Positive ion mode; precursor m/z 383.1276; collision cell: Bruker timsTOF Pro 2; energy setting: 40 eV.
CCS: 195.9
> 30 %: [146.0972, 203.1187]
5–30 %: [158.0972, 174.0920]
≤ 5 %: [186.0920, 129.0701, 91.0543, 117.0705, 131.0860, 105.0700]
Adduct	[M+H]+
Formula	C20H19ClN4O2
Groups	amide, tertiary amine, benzene ring, pyrrolidine, aryl chloride
Smiles	NC(=O)C1(c2ccccc2)CCN(Cc2nc(-c3ccc(Cl)cc3)no2)C1
Name	1-{[3-(4-chlorophenyl)-1,2,4-oxadiazol-5-yl]methyl}-3-phenylpyrrolidine-3-carboxamide
